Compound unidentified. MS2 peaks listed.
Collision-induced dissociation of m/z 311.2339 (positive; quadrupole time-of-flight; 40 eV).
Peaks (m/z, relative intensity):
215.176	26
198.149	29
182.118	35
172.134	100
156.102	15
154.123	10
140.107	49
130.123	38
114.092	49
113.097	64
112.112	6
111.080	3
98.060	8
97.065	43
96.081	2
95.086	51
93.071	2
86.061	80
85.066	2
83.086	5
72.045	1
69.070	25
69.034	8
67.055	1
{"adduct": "[M+H]+", "formula": "C17H30N2O3", "smiles": "CC1(CNC(=O)CC(C)NC(=O)C2CCCC2)CCOCC1"}
